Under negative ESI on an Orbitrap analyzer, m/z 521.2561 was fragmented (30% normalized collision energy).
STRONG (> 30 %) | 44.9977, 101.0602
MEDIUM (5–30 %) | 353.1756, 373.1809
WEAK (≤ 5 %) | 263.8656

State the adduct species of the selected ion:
[M+HCOO]-
Deduce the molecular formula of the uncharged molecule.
C27H37FO6
Class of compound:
Hydroxysteroids
Compound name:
Betamethasone valerate
Candidate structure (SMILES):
C(CCC)C(=O)OC1(C(=O)CO)C(C)CC2C3CCC4=CC(=O)C=CC4(C)C3(F)C(O)CC21C
